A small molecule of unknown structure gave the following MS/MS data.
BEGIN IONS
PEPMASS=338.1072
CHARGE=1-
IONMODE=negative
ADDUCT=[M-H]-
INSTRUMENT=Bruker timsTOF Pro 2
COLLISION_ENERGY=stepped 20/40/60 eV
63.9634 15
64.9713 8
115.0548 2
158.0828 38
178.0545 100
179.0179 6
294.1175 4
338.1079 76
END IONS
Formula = C16H21NO5S
Groups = carboxylic acid, methoxy, sulfonamide, benzene ring, piperidine
Smiles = O=C(O)C1(OC)CCCN(S(=O)(=O)C2Cc3ccccc3C2)C1
